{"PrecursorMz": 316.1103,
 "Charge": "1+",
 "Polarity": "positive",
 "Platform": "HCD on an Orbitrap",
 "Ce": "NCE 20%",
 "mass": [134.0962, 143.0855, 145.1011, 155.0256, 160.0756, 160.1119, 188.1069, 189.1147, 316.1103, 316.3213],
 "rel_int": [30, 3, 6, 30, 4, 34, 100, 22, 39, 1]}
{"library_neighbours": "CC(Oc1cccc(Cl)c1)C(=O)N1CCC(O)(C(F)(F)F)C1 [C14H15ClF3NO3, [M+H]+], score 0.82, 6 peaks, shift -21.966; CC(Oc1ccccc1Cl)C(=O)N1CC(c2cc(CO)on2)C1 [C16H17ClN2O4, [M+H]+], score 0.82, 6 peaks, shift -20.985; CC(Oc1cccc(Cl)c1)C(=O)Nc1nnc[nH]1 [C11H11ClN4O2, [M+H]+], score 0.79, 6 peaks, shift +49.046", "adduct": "[M+H]+", "candidate_formulas": "C18H18ClNO2 (+1.3 ppm), C15H19ClFNO3 (-2.3 ppm), C16H17N3O2S (-3.6 ppm), C13H19Cl2N5 (+4.0 ppm); 23 CHNOPSFCl formulas within 5 ppm", "formula": "C18H18ClNO2", "fragments": "188.1069 C12H14NO+; 160.1119 C11H14N+; 155.0256 C8H8ClO+", "smiles": "c1(Cl)ccccc1OC(C)C(=O)Nc1ccc2c(c1)CCC2", "name": "2-(2-chlorophenoxy)-N-(2,3-dihydro-1H-inden-5-yl)propanamide"}
